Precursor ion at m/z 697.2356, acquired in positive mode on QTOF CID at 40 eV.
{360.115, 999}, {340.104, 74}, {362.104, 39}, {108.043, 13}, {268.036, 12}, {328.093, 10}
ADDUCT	[2M+Na]+
NEUTRAL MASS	337.1238
FORMULA	C16H17F2N3O3
RDBE	9
GROUPS	ester, amide, methoxy, benzene ring, imidazole
NAME	methyl 2-(4,4-difluorocyclohexaneamido)-1H-1,3-benzodiazole-4-carboxylate
SMILES	COC(=O)c1cccc2[nH]c(NC(=O)C3CCC(F)(F)CC3)nc12
